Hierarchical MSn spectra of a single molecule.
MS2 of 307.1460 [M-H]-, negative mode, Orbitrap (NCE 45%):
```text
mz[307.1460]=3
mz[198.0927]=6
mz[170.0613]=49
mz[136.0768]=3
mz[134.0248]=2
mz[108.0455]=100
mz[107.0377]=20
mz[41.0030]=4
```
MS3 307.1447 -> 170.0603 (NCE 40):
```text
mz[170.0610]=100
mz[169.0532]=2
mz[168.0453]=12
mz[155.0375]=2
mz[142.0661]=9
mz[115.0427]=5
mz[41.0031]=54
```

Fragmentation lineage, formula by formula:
C19H19N2O2- -(C8H11NO)-> C11H8NO-
Give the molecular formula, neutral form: C19H20N2O2. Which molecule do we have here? N-(2-ETHOXYPHENYL)-3-(1H-INDOL-4-YL)PROPANAMIDE. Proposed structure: CCOc1ccccc1NC(=O)CCc1cccc2[nH]ccc12.
